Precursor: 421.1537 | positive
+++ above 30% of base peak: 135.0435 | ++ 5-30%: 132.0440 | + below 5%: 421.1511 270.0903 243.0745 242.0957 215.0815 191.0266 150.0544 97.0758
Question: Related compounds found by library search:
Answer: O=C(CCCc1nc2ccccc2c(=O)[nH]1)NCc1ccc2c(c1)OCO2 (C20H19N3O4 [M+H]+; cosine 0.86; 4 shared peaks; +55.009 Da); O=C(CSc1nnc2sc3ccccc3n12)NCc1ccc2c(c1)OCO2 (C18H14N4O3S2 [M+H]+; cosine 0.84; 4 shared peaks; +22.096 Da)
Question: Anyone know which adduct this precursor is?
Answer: [M+H]+
Question: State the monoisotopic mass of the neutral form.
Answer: 420.1467
Question: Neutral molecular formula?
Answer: C19H24N4O5S
Question: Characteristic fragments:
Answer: 135.0435 = methylenedioxybenzyl or methoxybenzoyl
Question: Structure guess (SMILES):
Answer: CCn1cnc(S(=O)(=O)N2CCC(C(=O)NCc3ccc4c(c3)OCO4)CC2)c1
Question: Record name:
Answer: N-[(2H-1,3-BENZODIOXOL-5-YL)METHYL]-1-[(1-ETHYL-1H-IMIDAZOL-4-YL)SULFONYL]PIPERIDINE-4-CARBOXAMIDE
Question: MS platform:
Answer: Orbitrap ID-X
Question: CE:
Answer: 30% (normalized)
